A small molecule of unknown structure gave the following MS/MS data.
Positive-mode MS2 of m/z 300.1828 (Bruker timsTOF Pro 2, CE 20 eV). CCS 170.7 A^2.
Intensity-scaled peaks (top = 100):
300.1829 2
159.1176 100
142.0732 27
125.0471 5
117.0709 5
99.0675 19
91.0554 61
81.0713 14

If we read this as [M+H]+, the neutral should be 300.1828 - 1.0073 = 299.1755 Da.
Within 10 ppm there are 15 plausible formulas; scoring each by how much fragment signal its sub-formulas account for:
C13H22FN5O2 -0.8 ppm, 100%
C14H26N3O2P -2.5 ppm, 100%
C16H21N5O +3.1 ppm, 100%
C11H27FN3O3P -6.3 ppm, 80%
C13H25N5OS -8.2 ppm, 100%
Rather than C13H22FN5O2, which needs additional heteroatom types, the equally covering C16H21N5O is selected (+3.1 ppm, RDBE 9).
Assign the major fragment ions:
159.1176 C12H15+, loss of C4H7N5O
142.0732 C4H8N5O+, loss of C12H14
125.0471 C4H5N4O+, loss of C12H17N
117.0709 C9H9+, loss of C7H13N5O
99.0675 C3H7N4+, loss of C13H15NO
91.0554 C7H7+, loss of C9H15N5O; benzyl/tropylium
81.0713 C6H9+, loss of C10H13N5O
Formula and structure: C16H21N5O; Cn1ncnc1NC(=O)NC(c1ccccc1)C1CCCC1
